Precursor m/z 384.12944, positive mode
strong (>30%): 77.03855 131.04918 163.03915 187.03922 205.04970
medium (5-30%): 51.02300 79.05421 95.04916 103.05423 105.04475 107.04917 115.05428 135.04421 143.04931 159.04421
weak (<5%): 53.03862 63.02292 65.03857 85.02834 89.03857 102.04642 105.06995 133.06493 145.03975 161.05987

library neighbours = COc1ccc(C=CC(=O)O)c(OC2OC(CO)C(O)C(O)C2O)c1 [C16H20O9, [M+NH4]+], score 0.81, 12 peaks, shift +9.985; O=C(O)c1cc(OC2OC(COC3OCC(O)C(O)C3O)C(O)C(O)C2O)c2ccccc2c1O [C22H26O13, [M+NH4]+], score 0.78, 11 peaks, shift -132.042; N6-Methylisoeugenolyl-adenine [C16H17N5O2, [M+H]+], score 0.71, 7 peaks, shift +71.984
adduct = [M+NH4]+
formula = C17H18O9
diagnostic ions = 77.03855 = phenyl
class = Organic oxygen compounds > Organooxygen compounds > Carbohydrates and carbohydrate conjugates
smiles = O=C(O)C=Cc1ccc2occc2c1OC1OC(CO)C(O)C(O)C1O
instrument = Orbitrap ID-X, MSn scans merged into one pseudo-MS2
collision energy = merged NCE 15/20/40/60
